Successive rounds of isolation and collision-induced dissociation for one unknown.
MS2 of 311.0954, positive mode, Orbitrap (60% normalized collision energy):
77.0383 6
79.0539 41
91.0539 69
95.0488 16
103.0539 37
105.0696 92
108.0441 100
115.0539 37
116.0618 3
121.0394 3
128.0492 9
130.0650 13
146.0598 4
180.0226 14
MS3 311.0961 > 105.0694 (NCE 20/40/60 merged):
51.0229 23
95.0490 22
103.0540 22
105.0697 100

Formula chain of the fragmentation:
C16H15N4OS+ -(C8H6N4OS)-> C8H9+
Adduct	[M+H]+
Formula	C16H14N4OS
Smiles	Cc1occc1-c1nnc2sc(CCc3ccccc3)nn12
